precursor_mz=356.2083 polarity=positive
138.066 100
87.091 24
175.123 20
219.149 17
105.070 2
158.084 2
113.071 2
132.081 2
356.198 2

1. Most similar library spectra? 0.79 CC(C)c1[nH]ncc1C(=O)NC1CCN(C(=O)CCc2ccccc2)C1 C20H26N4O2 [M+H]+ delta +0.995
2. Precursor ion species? [M+H]+
3. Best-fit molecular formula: C19H25N5O2
4. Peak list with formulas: 219.149 C13H19N2O+; 175.123 C11H15N2+; 138.066 C6H8N3O+; 87.091 C4H11N2+
5. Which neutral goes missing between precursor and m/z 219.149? C6H7N3O
6. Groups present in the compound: amide; urea; benzene ring; piperazine; pyrazole
7. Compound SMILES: O=C(Nc1cc(C)nn1C)N1CCN(C(=O)Cc2ccc(C)cc2)CC1
8. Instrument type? Orbitrap ID-X
9. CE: NCE 30
